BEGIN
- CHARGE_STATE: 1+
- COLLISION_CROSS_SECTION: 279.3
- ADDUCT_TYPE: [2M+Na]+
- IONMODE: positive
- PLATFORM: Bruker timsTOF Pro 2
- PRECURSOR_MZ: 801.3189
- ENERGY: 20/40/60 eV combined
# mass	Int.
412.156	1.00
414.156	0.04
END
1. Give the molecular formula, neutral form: C22H20FN5O
